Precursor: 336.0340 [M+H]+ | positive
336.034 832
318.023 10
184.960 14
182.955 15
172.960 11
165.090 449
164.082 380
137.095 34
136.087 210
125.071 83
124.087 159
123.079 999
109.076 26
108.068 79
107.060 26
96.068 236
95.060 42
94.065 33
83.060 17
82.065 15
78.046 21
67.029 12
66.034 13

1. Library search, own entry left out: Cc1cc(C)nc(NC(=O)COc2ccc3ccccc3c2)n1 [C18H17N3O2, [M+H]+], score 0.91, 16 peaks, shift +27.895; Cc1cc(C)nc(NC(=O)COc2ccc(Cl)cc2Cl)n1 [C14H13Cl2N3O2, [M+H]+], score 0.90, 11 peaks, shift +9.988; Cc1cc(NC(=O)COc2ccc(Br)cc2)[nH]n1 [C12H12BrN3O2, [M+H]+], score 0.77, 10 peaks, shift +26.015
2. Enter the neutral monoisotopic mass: 335.0269
3. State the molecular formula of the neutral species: C14H14BrN3O2
4. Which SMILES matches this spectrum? Cc1cc(C)nc(NC(=O)COc2ccc(Br)cc2)n1
5. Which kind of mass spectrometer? Orbitrap ID-X
6. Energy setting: stepped or merged NCE 15/20/60
